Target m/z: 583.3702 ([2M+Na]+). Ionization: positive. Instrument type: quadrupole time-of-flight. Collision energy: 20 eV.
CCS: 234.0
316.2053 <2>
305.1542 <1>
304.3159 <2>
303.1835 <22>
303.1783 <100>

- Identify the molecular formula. C14H24N4O2
